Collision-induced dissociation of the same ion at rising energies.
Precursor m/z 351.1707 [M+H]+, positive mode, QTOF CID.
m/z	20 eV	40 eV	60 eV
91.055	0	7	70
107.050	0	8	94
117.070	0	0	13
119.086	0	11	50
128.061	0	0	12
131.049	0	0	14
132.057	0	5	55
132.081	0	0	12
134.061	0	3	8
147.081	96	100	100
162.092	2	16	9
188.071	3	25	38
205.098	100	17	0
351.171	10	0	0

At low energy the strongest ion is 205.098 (C11H13N2O2+), but at high energy 147.081 (C10H11O+) outgrows it.
1. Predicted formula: C21H22N2O3
2. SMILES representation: CN1C(=O)CCc2cc(C(=O)NC3CCCc4c(O)cccc43)ccc21
3. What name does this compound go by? N-(5-hydroxy-1,2,3,4-tetrahydronaphthalen-1-yl)-1-methyl-2-oxo-1,2,3,4-tetrahydroquinoline-6-carboxamide
